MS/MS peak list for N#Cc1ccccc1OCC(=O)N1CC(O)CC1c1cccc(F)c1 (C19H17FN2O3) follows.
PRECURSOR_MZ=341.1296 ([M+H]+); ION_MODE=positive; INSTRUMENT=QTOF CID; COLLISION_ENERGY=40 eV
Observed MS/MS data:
102.0344; 0.120 | 104.0503; 0.175 | 120.0451; 0.450 | 127.0551; 0.161 | 132.0452; 0.832 | 146.0530; 0.164 | 147.0612; 1.000 | 164.0877; 0.122
